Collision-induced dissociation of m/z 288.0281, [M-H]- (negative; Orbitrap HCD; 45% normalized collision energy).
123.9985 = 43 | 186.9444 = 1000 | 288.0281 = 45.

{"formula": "C11H16NO2PS2", "precursor_ion": "C11H15NO2PS2-", "smiles": "N1(P(=S)(S)c2ccc(OC)cc2)CCOCC1"}
